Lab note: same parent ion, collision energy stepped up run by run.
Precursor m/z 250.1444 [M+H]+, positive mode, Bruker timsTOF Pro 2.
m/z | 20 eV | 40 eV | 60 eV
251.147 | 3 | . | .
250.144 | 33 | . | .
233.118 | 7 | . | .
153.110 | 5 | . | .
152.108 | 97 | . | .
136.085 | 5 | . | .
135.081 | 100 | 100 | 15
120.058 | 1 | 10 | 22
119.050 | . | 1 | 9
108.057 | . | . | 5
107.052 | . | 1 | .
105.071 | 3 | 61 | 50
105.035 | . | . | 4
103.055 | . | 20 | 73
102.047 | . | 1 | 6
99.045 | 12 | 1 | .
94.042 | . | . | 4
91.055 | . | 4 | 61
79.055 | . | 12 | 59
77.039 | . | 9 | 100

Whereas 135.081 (C9H11O+) is the most intense fragment under gentle conditions, 77.039 (C6H5+) prevails under harsh ones.
- Empirical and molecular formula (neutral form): C14H19NO3
- Which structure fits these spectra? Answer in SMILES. COc1cccc(CCNC(=O)C2CCOC2)c1
